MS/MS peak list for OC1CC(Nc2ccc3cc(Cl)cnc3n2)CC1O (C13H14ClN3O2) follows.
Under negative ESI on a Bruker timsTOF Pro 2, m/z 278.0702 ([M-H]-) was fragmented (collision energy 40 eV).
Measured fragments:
- up to 5%: 258.042
- 5 to 30%: 179.029 / 204.032 [C10H7ClN3-]
- over 30%: 177.022 [C9H6ClN2-] / 178.017 [C8H5ClN3-]
